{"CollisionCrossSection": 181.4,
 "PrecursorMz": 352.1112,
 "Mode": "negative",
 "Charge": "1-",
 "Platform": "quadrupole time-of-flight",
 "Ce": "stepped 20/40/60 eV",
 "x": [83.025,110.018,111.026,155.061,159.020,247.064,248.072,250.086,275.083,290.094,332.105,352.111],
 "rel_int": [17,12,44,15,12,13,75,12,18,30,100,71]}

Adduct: [M-H]-
Neutral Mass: 353.1176
Precursor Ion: C19H15FN3O3-
Fragments: 332.105 C19H14N3O3-; 290.094 C17H12N3O2-; 250.086 C16H12NO2-; 248.072 C16H10NO2-; 155.061 C10H7N2-; 111.026 C6H4FO-; 83.025 C3H3N2O-
Neutral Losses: FH (hydrogen fluoride) to 332.105
Formula: C19H16FN3O3
Rdbe: 13
Groups: amide, phenol, benzene ring, aryl fluoride
Smiles: Cc1nnc(C2Cc3ccccc3CN2C(=O)c2c(O)cccc2F)o1
Name: 3-fluoro-2-[3-(5-methyl-1,3,4-oxadiazol-2-yl)-1,2,3,4-tetrahydroisoquinoline-2-carbonyl]phenol
